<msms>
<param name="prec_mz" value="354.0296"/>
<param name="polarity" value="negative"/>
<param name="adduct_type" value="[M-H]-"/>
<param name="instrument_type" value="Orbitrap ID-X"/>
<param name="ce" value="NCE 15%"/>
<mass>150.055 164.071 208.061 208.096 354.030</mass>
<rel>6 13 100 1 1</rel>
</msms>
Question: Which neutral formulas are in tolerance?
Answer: C17H16Cl2FNS (+1.2 ppm), C16H15Cl2NO4 (-2.6 ppm), C8H14F4N3O4PS (-2.8 ppm), C16H10N3O5P (+3.0 ppm); 63 CHNOPSFCl formulas within 5 ppm
Question: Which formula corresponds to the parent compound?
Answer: C16H15Cl2NO4
Question: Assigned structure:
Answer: COC(=O)C1=C(C)NC(C)=C(C(=O)O)C1c1cccc(Cl)c1Cl
